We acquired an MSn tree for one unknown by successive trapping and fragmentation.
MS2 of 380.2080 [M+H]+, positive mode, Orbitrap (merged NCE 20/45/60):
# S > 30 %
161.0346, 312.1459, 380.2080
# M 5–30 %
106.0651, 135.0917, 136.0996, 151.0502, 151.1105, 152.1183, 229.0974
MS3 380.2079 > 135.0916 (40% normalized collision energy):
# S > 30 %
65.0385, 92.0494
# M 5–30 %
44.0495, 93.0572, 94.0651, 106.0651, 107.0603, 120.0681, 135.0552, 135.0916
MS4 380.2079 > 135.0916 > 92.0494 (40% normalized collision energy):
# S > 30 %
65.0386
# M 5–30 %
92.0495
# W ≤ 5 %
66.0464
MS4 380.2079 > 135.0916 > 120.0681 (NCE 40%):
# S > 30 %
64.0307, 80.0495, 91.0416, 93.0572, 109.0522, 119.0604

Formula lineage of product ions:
C21H26N5O2+ -(C13H15N3O2)-> C8H11N2+ -(C2H5N)-> C6H6N+
C21H26N5O2+ -(C13H15N3O2)-> C8H11N2+ -(CH3)-> C7H8N2+
1. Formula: C21H25N5O2
2. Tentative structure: CN(C)c1cc(CNC(=O)c2ccc3c(c2)[nH]c(=O)n3C2CCCC2)ccn1
3. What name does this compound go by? 1-cyclopentyl-N-{[2-(dimethylamino)pyridin-4-yl]methyl}-2-oxo-2,3-dihydro-1H-1,3-benzodiazole-5-carboxamide
